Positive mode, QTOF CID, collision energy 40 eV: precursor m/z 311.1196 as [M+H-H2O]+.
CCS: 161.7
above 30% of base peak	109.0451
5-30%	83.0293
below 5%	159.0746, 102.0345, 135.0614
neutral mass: 328.1223
candidate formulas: C11H23ClFN4O2P (-0.7 ppm), C18H17FN2O3 (+1.7 ppm), C13H23F2O5P (-6.8 ppm), C13H26ClO5P (+6.9 ppm); 58 CHNOPSFCl formulas within 10 ppm
formula: C18H17FN2O3
precursor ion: C18H16FN2O2+
diagnostic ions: 109.0451 = fluorobenzyl
smiles: c1(F)ccccc1COCC(O)Cn1ncc2ccccc2c1=O
